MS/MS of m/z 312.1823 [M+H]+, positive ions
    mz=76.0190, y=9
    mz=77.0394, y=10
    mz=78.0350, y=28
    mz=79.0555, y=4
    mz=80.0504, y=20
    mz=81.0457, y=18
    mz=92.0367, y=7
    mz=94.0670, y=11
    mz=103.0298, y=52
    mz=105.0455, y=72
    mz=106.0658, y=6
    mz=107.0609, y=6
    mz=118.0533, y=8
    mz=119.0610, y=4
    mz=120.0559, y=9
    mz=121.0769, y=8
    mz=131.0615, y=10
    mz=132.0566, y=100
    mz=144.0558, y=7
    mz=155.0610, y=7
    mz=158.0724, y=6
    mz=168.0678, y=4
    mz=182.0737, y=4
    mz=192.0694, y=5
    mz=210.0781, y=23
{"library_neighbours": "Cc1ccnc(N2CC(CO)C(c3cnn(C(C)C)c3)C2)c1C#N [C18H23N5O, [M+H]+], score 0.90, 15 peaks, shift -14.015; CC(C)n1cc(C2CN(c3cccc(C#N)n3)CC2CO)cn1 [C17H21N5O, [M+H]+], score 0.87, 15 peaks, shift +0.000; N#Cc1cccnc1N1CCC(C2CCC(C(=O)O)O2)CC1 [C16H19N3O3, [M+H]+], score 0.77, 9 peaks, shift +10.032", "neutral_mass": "311.1746", "candidate_formulas": "C17H21N5O (+1.3 ppm), C13H26FNO6 (+2.0 ppm), C15H26N3O2P (-4.0 ppm), C12H27FN3O3P (-7.7 ppm), C17H26FNOS (+10.0 ppm); 21 CHNOPSFCl formulas within 10 ppm", "formula": "C17H21N5O", "fragments": "210.0781 C11H8N5+, 132.0566 C7H6N3+, 105.0455 C6H5N2+, 103.0298 C6H3N2+, 94.0670 C6H8N+, 81.0457 C4H5N2+, 80.0504 C5H6N+, 78.0350 C5H4N+", "groups": "alcohol, nitrile, pyridine, pyrrolidine, pyrazole", "smiles": "CC(C)n1cc(C2CN(c3ncccc3C#N)CC2CO)cn1", "instrument": "Bruker timsTOF Pro 2", "collision_energy": "60 eV", "ccs": "173.6"}
